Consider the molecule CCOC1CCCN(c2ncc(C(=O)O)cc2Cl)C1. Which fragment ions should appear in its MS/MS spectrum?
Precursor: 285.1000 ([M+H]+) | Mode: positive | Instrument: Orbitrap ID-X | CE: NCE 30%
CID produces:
s, >30% at m/z 239.058 [C11H12ClN2O2+].
m, 5-30% at m/z 185.011 [C7H6ClN2O2+], 211.027 [C9H8ClN2O2+].
w, <5% at m/z 285.101 [C13H18ClN2O3+].
